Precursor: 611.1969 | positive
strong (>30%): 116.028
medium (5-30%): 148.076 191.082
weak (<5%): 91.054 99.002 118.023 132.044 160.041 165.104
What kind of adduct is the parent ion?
[2M+H]+
What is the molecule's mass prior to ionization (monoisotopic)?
305.0946
Q: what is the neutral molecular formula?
C13H15N5O2S
What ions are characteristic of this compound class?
91.054 = benzyl/tropylium
Title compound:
N-methyl-3-({[(5-methyl-1,3,4-thiadiazol-2-yl)carbamoyl]amino}methyl)benzamide
Top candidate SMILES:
CNC(=O)c1cccc(CNC(=O)Nc2nnc(C)s2)c1
Instrument:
Bruker timsTOF Pro 2
Which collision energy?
60 eV
Collision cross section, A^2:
242.4
